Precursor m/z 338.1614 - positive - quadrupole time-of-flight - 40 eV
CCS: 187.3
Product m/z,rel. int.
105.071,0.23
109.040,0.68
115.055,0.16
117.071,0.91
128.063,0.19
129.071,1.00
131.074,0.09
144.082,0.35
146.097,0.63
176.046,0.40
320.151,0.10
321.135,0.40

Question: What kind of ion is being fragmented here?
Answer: [M+H]+
Question: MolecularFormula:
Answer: C18H19N5O2
Question: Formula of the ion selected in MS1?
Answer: C18H20N5O2+
Question: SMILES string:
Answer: Cn1ccc(-c2cc(C(=O)NCC3Cc4ccccc4CN3)no2)n1
